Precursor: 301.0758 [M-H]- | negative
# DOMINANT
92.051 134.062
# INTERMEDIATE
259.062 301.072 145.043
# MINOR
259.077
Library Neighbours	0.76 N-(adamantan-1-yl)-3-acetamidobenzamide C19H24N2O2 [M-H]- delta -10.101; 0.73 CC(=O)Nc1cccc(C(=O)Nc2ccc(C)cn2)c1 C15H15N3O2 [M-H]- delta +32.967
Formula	C16H15ClN2O2
Precursor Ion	C16H14ClN2O2-
Fragments	259.062 C14H12ClN2O-; 92.051 C6H6N-
Smiles	CC(=O)Nc1cccc(C(=O)NCc2cccc(Cl)c2)c1
Instrument	Bruker timsTOF Pro 2
Collision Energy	40 eV
Ccs	178.1
